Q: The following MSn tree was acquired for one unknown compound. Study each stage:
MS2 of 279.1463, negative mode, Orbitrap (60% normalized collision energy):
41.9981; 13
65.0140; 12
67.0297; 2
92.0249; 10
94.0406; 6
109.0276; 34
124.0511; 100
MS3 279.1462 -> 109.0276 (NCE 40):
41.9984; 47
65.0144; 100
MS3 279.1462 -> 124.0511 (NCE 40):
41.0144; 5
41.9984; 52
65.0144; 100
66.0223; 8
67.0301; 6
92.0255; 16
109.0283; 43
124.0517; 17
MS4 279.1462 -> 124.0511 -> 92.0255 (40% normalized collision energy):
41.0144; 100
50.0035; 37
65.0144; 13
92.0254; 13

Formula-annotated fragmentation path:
C13H19N4O3- -(C9H16NO2)-> C4H3N3O-
C13H19N4O3- -(C8H13NO2)-> C5H6N3O- -(CH4O)-> C4H2N3-
{"adduct": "[M-H]-", "formula": "C13H20N4O3", "smiles": "COc1nccc(NC(=O)NC2CCOC(C)(C)C2)n1"}
